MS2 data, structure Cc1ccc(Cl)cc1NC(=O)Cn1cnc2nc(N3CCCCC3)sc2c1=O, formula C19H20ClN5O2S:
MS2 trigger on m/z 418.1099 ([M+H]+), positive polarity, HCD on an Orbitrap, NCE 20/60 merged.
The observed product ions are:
111.0911 2
147.0673 2
154.0414 4
181.0175 4
210.0692 2
219.0699 5
221.0855 11
222.0696 4
237.0805 97
249.0806 11
418.1092 100
